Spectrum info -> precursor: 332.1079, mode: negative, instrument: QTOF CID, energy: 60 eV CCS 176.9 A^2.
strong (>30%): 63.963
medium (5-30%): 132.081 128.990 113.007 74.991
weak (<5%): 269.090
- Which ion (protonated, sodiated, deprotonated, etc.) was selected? [M-H]-
- Molecular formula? C16H19N3O3S
- What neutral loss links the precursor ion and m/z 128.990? C12H15N2O
- Proposed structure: CC(C(=O)NC1CC1)S(=O)(=O)Cc1ccc(-n2cccn2)cc1
